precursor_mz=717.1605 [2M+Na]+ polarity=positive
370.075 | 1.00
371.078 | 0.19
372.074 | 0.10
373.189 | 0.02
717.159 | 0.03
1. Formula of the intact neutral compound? C14H21NO5S2
2. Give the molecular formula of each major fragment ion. 370.075 C14H21NNaO5S2+
3. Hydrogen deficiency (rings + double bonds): 5
4. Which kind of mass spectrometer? Bruker timsTOF Pro 2
5. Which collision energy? 20 eV
6. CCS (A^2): 248.5
